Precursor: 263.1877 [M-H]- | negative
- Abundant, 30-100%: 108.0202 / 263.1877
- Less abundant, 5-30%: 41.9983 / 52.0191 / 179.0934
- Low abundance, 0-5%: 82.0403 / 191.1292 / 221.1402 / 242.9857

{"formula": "C14H24N4O", "smiles": "CC(C)CC(C)n1nccc1NC(=O)N1CC(C)C1", "instrument": "Orbitrap ID-X, MSn scans merged into one pseudo-MS2", "collision_energy": "stepped or merged NCE 20/40/45/60"}
